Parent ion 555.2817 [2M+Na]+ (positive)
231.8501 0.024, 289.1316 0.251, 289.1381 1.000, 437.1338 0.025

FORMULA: C14H22N2OS
INSTRUMENT: Bruker timsTOF Pro 2
COLLISION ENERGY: stepped 20/40/60 eV
